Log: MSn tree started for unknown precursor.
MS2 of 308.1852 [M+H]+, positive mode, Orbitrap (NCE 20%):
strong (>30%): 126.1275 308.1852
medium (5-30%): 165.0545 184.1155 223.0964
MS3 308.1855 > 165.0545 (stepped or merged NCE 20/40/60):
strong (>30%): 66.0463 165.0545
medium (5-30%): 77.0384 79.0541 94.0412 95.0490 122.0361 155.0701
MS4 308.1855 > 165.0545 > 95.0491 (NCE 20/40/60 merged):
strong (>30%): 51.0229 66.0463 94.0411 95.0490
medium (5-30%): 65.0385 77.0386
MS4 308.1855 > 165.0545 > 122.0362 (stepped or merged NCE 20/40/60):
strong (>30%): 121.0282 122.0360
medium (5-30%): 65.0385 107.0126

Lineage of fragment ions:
C17H26NO4+ -(C8H17NO)-> C9H9O3+ -(C3H2O2)-> C6H7O+
C17H26NO4+ -(C8H17NO)-> C9H9O3+ -(C2H3O)-> C7H6O2+
Question: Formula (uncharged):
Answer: C17H25NO4
Question: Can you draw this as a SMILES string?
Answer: COc1ccc(C(=O)OC(C)CN2CCCCC2)cc1OC
